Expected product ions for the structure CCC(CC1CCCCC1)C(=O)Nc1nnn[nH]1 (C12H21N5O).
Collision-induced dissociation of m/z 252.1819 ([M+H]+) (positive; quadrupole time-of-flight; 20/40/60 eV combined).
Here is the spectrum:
m/z = 69.070, 83.086, 86.046, 87.043, 97.101, 139.148, 149.133, 252.182
Abundance = 54, 471, 1000, 26, 136, 73, 32, 578
ion = C5H9+, C6H11+, CH4N5+, -, C7H13+, C10H19+, C11H17+, C12H22N5O+
